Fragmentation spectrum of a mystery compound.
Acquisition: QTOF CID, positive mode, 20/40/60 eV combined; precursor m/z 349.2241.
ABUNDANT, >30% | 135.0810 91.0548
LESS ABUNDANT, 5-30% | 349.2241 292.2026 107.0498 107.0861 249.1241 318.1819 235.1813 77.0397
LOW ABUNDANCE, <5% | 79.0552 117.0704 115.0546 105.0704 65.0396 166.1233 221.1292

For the [M+H]+ case the neutral comes to 349.2241 - 1.0073 = 348.2168 Da.
Candidate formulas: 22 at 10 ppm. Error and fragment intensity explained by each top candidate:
C18H28N4O3 +2.0 ppm, 96%
C12H29N8O2P +4.9 ppm, 97%
C11H25FN10O2 +6.4 ppm, 94%
Result: C18H28N4O3 (+2.0 ppm, RDBE 7). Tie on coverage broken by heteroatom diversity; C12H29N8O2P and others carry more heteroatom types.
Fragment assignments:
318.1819 C17H24N3O3+, loss of methylamine (CH5N)
292.2026 C16H26N3O2+, loss of C2H3NO
235.1813 C14H23N2O+, loss of C4H6N2O2
135.0810 C9H11O+, loss of C9H18N4O2
107.0861 C8H11+, loss of C10H18N4O3
107.0498 C7H7O+, loss of C11H22N4O2
91.0548 C7H7+, loss of C11H22N4O3; benzyl/tropylium
The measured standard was 1-(2-{4-[(2-ethoxyphenyl)methyl]-2-methylpiperazin-1-yl}-2-oxoethyl)-3-methylurea (C18H28N4O3), SMILES CCOc1ccccc1CN1CCN(C(=O)CNC(=O)NC)C(C)C1.
